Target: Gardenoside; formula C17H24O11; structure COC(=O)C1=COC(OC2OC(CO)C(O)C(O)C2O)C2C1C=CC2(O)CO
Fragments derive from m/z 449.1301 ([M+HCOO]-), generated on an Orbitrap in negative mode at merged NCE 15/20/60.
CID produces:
> 30 %: [241.0709]
5–30 %: [44.9980, 59.0136, 67.0187, 101.0244, 127.0401, 223.0606, 403.1228]
